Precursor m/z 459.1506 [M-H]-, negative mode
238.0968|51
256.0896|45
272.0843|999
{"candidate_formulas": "C20H27F2N2O6P (+0.9 ppm), C14H27ClF2N8O3S (-1.0 ppm), C30H21FN2O2 (-1.8 ppm), C24H29ClN2O3S (-1.9 ppm), C25H24N4O3S (+2.1 ppm); 143 CHNOPSFCl formulas within 5 ppm", "formula": "C25H24N4O3S", "groups": "amide, lactam, methoxy, benzene ring, pyridine", "smiles": "c1cnccc1CN1C(=S)N(c2ccc(OC)cc2)C(=O)C1CC(=O)Nc1cccc(C)c1", "instrument": "Orbitrap ID-X", "collision_energy": "NCE 15"}
